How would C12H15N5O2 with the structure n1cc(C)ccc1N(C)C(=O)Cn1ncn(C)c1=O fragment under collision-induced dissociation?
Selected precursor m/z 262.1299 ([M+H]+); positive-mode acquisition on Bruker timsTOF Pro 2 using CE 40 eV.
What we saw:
204.078 9
176.082 5
163.087 100
162.080 3
149.071 4
148.088 3
135.093 93
133.077 3
123.092 41
121.077 3
112.051 57
108.081 4
108.069 8
106.065 3
94.067 8
92.050 27
CCS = 155.8
